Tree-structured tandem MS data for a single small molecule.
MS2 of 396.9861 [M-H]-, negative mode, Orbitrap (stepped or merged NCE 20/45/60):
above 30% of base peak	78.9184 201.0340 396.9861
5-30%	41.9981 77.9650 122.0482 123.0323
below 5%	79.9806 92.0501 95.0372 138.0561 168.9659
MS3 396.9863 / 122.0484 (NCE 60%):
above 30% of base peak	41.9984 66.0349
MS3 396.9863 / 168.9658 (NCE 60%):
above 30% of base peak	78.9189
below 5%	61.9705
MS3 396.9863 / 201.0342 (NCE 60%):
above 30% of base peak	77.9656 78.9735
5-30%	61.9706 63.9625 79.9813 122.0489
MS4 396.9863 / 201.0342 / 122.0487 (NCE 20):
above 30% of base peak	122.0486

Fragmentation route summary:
C15H14BrN2O4S-, minus C8H8N2O4S gives C7H6Br-
C15H14BrN2O4S-, minus C8H5BrO gives C7H9N2O3S-
formula: C15H15BrN2O4S
smiles: COc1ncc(C)cc1S(=O)(=O)NC(=O)Cc1ccc(Br)cc1
